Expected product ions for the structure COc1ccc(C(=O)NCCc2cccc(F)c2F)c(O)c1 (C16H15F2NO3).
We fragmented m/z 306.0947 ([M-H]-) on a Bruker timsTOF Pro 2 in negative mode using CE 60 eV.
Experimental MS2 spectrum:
mz,intensity
105.023,100
133.017,96
127.037,93
108.022,50
91.019,49
135.009,44
121.030,41
107.031,37
151.028,11
80.027,8
87.024,8
123.033,5
Ion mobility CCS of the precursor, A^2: 170.8
